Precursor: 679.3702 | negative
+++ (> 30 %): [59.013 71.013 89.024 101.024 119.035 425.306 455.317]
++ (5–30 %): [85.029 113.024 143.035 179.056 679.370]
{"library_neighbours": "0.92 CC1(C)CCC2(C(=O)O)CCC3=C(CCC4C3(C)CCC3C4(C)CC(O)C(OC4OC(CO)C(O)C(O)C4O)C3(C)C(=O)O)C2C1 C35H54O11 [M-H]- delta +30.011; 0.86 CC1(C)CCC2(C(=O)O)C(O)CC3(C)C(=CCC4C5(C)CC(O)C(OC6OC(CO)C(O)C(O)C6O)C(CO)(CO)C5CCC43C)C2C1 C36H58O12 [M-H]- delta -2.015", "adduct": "[M-H]-", "formula": "C36H56O12", "precursor_ion": "C36H55O12-", "class": "Lipids and lipid-like molecules / Prenol lipids", "np_class": "Terpenoids > Triterpenoids", "smiles": "CC1(C)CCC2(C(=O)O)CCC3(CO)C(=CCC4C5(C)CC(O)C(OC6OC(CO)C(O)C(O)C6O)C(C)(C(=O)O)C5CCC43C)C2C1", "name": "Tenuifolin", "instrument": "Orbitrap ID-X", "collision_energy": "stepped or merged NCE 20/30/60"}
